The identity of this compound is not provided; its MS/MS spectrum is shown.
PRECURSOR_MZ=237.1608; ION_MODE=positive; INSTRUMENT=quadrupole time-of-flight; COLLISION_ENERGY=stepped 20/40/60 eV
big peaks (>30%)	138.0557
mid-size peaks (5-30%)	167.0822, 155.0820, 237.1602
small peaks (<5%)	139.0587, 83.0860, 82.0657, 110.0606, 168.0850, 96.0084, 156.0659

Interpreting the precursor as [M+H-H2O]+ gives M = 237.1608 + 17.0033, i.e. 254.1641 Da.
Neutral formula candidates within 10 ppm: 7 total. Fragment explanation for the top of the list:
C13H22N2O3 +4.1 ppm, 95%
C8H23ClN6O +7.5 ppm, 90%
C7H23N6O2P +8.2 ppm, 92%
Coverage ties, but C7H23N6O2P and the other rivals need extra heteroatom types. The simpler C13H22N2O3 is right (+4.1 ppm; RDBE 4).
Annotated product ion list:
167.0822 C8H11N2O2+, loss of C5H10
155.0820 C7H11N2O2+, loss of C6H10
138.0557 C7H8NO2+, loss of C6H13N
83.0860 C6H11+, loss of C7H10N2O2
82.0657 C5H8N+, loss of C8H13NO2
What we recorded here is N-(2-hydroxy-2,3-dimethylbutyl)-5-(propan-2-yl)-1,3-oxazole-4-carboxamide, with formula C13H22N2O3 and SMILES CC(C)c1ocnc1C(=O)NCC(C)(O)C(C)C.
